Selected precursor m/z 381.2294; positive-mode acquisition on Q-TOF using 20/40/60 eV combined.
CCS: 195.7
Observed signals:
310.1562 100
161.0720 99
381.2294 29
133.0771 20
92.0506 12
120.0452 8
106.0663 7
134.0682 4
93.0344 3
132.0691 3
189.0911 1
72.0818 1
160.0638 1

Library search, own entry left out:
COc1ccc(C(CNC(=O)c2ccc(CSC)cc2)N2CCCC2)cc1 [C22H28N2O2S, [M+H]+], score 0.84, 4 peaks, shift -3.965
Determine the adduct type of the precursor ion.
[M+H]+
Top-ranked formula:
C22H28N4O2
What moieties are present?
amide, methoxy, tertiary amine, benzene ring, pyrrolidine, pyrimidine
Structure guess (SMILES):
COc1ccccc1C(CNC(=O)c1cnc(C)nc1C1CC1)N1CCCC1
